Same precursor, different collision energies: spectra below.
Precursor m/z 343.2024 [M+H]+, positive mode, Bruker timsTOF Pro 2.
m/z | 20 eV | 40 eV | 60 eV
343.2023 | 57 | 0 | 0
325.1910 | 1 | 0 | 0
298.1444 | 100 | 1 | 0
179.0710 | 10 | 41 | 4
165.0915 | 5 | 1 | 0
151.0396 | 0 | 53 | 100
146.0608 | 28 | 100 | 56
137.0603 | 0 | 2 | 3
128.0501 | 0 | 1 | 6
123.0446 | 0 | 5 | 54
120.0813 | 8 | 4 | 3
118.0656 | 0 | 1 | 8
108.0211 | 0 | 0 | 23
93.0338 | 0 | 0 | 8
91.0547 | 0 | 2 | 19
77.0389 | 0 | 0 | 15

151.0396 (C8H7O3+) becomes the base peak at high energy, while 298.1444 (C18H20NO3+) holds that role at low energy.
List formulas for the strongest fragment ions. 298.1444 C18H20NO3+; 179.0710 C10H11O3+; 151.0396 C8H7O3+; 146.0608 C9H8NO+; 123.0446 C7H7O2+; 91.0547 C7H7+; 77.0389 C6H5+. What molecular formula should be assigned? C20H26N2O3. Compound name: N-{2-[(dimethylamino)methyl]-4-methylphenyl}-4-ethoxy-3-methoxybenzamide. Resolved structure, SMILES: CCOc1ccc(C(=O)Nc2ccc(C)cc2CN(C)C)cc1OC.
